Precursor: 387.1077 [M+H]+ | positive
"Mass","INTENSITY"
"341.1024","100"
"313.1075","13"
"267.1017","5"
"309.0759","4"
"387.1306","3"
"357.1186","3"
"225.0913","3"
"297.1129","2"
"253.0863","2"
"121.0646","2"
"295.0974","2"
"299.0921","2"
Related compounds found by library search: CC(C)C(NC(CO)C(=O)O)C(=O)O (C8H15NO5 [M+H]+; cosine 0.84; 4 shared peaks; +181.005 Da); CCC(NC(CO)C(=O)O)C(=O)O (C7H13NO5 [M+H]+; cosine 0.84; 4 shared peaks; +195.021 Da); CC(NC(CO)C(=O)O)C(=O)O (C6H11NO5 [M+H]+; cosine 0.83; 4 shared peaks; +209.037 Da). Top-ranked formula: C20H18O8. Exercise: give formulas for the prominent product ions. 341.1024 C19H17O6+, 313.1075 C18H17O5+, 267.1017 C17H15O3+. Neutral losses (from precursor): CH2O2 (formic acid (or H2O + CO)) to 341.1024. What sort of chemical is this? Biphenyls and derivatives. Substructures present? carboxylic acid; lactone; phenol; methoxy; benzene ring. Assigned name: Terphenolide. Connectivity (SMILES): Oc1c(OC)c(-c2ccc(O)cc2)cc(OC)c1C1=CC(=O)OC1CC(=O)O. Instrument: Orbitrap ID-X. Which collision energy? 20% (normalized).
